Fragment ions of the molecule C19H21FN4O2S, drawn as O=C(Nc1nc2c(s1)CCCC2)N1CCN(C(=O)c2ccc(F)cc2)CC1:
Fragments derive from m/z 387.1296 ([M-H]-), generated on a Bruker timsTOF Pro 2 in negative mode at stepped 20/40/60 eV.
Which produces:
95.030 18 C6H4F-
111.056 3 C5H7N2O-
138.037 16 C7H5FNO-
153.049 6 C7H9N2S-
207.094 86 C11H12FN2O-
387.130 100 C19H20FN4O2S-
Ion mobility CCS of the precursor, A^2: 203.5
